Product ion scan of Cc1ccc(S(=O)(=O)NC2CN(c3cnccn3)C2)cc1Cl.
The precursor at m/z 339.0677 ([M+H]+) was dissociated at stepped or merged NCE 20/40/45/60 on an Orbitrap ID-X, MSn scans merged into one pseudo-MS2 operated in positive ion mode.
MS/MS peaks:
m/z 52.018 | 28% (C3H2N+); 79.029 | 15% (C4H3N2+); 81.045 | 13% (C4H5N2+); 89.038 | 8% (C7H5+); 97.039 | 12%; 108.055 | 49% (C5H6N3+); 120.055 | 26% (C6H6N3+); 125.015 | 10% (C7H6Cl+); 134.071 | 30% (C7H8N3+); 153.021 | 9%; 188.977 | 8% (C7H6ClO2S+); 339.068 | 100% (C14H16ClN4O2S+)
